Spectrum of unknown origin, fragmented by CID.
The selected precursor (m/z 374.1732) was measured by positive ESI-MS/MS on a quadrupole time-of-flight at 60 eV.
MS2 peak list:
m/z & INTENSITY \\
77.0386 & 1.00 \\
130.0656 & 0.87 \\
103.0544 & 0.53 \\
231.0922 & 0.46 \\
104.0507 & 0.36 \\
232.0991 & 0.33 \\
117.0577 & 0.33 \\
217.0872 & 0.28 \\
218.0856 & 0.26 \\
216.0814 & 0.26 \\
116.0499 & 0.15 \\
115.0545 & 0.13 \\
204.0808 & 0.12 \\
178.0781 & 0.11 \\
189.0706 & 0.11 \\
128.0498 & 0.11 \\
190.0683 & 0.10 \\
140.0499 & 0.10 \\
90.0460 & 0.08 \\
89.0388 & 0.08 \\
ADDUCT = [M+H]+
FORMULA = C20H19N7O
NAME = N-[(1,3-diphenyl-1H-pyrazol-4-yl)methyl]-N-methyl-2-(1H-1,2,3,4-tetrazol-1-yl)acetamide
SMILES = CN(Cc1cn(-c2ccccc2)nc1-c1ccccc1)C(=O)Cn1cnnn1
